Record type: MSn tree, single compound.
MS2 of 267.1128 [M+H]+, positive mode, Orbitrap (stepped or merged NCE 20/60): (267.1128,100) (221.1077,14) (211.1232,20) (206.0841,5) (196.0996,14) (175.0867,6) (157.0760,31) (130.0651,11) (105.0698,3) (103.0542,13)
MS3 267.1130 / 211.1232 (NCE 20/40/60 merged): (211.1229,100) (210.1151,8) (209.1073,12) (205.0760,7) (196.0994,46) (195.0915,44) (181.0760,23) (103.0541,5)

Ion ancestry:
C16H15N2O2+, minus C2O2 gives C14H15N2+
- Give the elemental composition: C16H14N2O2
- Library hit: Tyrphostin AG1433
- Give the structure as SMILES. Cc1cc2ncc(-c3ccc(O)c(O)c3)nc2cc1C
